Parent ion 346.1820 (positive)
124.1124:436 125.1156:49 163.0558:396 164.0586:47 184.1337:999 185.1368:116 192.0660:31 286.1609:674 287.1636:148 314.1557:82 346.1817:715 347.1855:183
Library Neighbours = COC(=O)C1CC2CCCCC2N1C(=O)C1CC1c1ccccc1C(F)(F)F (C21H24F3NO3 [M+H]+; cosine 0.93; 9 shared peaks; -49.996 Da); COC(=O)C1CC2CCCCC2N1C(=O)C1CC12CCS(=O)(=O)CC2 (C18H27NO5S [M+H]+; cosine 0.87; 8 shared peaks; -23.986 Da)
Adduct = [M+H]+
Formula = C20H24FNO3
Fragments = 314.1557 C19H21FNO2+, 286.1609 C18H21FNO+, 184.1337 C10H18NO2+, 163.0558 C10H8FO+, 124.1124 C8H14N+
Smiles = COC(=O)C1CC2CCCCC2N1C(=O)C1CC1c1ccc(F)cc1
Name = methyl 1-[2-(4-fluorophenyl)cyclopropanecarbonyl]-octahydro-1H-indole-2-carboxylate
Instrument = Bruker timsTOF Pro 2
Collision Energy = 20 eV
Ccs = 181.3
